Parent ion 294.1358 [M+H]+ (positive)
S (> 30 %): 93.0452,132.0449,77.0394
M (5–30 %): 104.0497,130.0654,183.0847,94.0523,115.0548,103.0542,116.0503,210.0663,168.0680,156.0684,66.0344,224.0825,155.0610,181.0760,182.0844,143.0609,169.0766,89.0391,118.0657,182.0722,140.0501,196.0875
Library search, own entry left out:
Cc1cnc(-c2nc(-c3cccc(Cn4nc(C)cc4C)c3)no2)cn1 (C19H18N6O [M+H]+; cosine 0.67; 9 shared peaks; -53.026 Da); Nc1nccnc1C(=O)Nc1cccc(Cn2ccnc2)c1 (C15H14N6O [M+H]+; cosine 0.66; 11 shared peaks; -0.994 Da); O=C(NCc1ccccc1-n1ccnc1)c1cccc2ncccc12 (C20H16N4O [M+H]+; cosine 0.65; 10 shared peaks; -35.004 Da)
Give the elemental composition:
C16H15N5O
Identify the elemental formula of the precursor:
C16H16N5O+
Which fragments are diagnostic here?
77.0394 = phenyl
Any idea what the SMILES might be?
Cc1cnc(C(=O)Nc2cccc(Cn3ccnc3)c2)cn1
Molecule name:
N-{3-[(1H-imidazol-1-yl)methyl]phenyl}-5-methylpyrazine-2-carboxamide
Instrument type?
Bruker timsTOF Pro 2
Which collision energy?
60 eV
Collision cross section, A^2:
175.7
